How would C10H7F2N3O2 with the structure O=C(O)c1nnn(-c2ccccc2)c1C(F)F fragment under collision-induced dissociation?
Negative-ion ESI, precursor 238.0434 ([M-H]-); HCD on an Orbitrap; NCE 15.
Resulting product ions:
large (30-100%)	116.050; 126.035; 146.041; 194.053
medium (5-30%)	144.045
small (0-5%)	50.003; 170.024
